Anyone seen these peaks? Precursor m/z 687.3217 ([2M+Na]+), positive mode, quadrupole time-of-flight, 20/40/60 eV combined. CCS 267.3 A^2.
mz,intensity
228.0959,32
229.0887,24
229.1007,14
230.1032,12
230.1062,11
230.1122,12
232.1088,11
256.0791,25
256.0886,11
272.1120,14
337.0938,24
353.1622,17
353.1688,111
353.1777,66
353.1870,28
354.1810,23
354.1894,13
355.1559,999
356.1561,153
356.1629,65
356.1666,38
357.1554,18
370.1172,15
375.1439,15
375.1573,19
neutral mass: 332.1649
formula: C17H21FN4O2
smiles: CC(C)(C)n1cc(NC(=O)NC2CCOc3ccc(F)cc32)cn1
